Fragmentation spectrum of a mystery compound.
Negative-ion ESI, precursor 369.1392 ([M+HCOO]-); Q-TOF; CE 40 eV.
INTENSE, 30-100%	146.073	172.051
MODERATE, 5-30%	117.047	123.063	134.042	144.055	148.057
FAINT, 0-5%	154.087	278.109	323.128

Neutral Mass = 324.1386
Precursor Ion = C19H18FN4O3-
Fragments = 172.051 C9H6N3O-; 148.057 C9H7FN-; 146.073 C8H8N3-; 144.055 C8H6N3-; 134.042 C8H5FN-
Formula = C18H17FN4O
Rdbe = 12
Groups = urea, benzene ring, pyridine, imidazole, aryl fluoride
Smiles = O=C(NCc1ccn2ccnc2c1)N1CCc2cc(F)ccc2C1
